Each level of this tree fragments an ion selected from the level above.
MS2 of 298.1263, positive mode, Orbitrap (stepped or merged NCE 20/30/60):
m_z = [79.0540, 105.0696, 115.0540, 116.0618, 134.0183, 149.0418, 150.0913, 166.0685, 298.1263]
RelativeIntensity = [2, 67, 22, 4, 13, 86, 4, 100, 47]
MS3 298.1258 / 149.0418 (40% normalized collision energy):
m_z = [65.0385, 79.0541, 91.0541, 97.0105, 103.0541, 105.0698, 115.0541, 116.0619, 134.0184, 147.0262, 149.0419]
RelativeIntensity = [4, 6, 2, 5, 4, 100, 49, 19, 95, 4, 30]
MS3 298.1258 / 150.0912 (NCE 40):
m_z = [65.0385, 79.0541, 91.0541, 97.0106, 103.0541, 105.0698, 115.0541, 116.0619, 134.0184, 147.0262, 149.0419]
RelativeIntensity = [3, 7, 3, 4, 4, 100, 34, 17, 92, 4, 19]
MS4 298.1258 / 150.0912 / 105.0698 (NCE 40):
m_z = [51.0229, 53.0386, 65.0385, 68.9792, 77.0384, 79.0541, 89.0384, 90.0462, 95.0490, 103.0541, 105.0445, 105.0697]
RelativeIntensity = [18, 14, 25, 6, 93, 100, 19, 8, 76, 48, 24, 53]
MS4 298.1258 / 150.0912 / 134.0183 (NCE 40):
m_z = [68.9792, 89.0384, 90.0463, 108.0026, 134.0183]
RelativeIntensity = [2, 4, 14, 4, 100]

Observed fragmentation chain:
C18H20NOS+, minus C9H11NO gives C9H9S+
C18H20NOS+, minus C9H8S gives C9H12NO+, minus CH3NO gives C8H9+
Which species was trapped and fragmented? [M+H-H2O]+
Based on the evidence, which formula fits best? C18H21NO2S
Proposed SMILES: c1c(C)cccc1CC(=O)NCC1(O)CCCc2sccc21
